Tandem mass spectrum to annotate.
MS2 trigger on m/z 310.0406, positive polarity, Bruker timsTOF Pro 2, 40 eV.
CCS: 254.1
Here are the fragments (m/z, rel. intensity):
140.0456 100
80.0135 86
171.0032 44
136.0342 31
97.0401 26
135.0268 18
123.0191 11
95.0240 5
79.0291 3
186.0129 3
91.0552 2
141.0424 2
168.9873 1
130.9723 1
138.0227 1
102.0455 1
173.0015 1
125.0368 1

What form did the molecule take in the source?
[M+H]+
Formula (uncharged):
C13H12ClN3O2S
Q: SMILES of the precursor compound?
c1c(Cl)sc2c1C(NC(=O)c1ccc(=O)[nH]n1)CCC2
